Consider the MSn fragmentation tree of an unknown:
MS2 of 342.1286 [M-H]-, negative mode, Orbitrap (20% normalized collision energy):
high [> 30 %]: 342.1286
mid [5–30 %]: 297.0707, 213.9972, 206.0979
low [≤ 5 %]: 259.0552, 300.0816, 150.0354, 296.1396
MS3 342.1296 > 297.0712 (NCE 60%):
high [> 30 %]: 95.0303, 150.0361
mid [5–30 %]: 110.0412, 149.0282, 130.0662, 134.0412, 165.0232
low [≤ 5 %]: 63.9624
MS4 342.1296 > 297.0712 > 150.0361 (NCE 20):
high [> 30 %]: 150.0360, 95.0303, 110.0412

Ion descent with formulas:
C15H21FN3O3S- -(C2H7N)-> C13H14FN2O3S- -(C5H9NO2S)-> C8H5FNO-
Which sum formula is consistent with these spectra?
C15H22FN3O3S
SMILES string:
CC1CC(NS(=O)(=O)c2cc(F)ccc2NCC(=O)N(C)C)C1
